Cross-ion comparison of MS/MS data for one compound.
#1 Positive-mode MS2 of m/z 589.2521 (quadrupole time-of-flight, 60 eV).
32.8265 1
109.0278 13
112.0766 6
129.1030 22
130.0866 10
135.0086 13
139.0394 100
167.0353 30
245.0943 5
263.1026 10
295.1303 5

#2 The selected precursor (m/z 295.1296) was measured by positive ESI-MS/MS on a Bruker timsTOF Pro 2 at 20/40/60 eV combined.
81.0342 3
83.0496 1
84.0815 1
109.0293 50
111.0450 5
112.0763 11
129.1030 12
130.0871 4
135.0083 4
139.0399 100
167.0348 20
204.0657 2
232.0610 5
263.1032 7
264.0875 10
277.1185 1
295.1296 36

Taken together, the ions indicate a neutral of 294.1224 from 589.2521 as [2M+H]+; 294.1223 from 295.1296 as [M+H]+.
FORMULA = C14H18N2O5
FRAGMENTS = from the [2M+H]+ precursor, 263.1026 C13H15N2O4+, 139.0394 C7H7O3+, 135.0086 C7H3O3+, 129.1030 C6H13N2O+, 109.0278 C6H5O2+
SMILES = COC(=O)Cc1occc1C(=O)NC1CCC(=O)N(C)C1
